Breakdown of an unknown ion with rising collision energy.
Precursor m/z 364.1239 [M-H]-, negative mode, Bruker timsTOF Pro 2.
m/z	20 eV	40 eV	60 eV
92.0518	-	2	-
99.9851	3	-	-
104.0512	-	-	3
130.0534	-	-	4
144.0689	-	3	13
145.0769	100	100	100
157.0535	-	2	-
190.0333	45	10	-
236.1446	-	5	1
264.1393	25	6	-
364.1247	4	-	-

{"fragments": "190.0333 C10H8NOS-", "formula": "C19H19N5OS", "smiles": "Cc1cc(C)cc(-n2nnnc2SC2CCN(c3ccccc3)C2=O)c1"}
